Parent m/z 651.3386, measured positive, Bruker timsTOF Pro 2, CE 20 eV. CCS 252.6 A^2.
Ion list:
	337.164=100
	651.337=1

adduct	[2M+Na]+
neutral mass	314.1743
formula	C17H22N4O2
fragments	337.164 C17H22N4NaO2+
rdbe	9
